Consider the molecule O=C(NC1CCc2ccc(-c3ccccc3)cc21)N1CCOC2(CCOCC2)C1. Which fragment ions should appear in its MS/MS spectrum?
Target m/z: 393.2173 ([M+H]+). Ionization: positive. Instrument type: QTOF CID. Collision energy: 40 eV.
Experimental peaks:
193.102, 100 (C15H13+)
178.078, 39 (C14H10+)
97.066, 17 (C6H9O+)
158.118, 16 (C8H16NO2+)
165.070, 13 (C13H9+)
201.124, 7 (C9H17N2O3+)
128.108, 4 (C7H14NO+)
140.108, 4 (C8H14NO+)
CCS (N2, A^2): 200.4
